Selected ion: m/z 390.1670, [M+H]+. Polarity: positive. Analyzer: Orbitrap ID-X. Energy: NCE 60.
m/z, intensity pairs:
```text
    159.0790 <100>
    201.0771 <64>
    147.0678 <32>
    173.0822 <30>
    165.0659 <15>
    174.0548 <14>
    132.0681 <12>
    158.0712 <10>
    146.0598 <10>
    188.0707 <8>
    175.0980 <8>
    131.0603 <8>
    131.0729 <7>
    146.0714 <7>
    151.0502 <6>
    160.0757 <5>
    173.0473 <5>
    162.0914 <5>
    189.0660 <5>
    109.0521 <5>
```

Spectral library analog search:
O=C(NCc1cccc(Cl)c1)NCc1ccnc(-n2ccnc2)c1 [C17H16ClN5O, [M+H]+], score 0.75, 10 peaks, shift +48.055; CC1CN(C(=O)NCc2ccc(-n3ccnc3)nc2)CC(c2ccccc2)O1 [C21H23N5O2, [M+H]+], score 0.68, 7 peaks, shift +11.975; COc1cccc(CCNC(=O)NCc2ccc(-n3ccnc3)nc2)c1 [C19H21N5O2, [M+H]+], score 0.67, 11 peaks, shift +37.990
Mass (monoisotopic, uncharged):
389.1600
Candidate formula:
C20H19N7O2
Exercise: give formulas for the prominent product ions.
201.0771 C10H9N4O+; 175.0980 C9H11N4+; 173.0822 C9H9N4+; 159.0790 C9H9N3+; 158.0712 C9H8N3+
Write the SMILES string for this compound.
COc1ccc(-n2nnc(C(=O)NCc3ccnc(-n4ccnc4)c3)c2C)cc1
